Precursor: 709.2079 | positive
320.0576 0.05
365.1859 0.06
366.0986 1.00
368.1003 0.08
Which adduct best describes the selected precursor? [2M+Na]+
MONOISOTOPIC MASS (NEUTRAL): 343.1090
MolecularFormula: C15H21NO6S
Give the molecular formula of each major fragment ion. 366.0986 C15H21NNaO6S+
Functional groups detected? ester; sulfonamide; benzene ring
Compound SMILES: CCOC(=O)C(C(=O)OCC)N(C)S(=O)(=O)c1ccc(C)cc1
Which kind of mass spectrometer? Bruker timsTOF Pro 2
CE: 20/40/60 eV combined
Collision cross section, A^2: 256.2
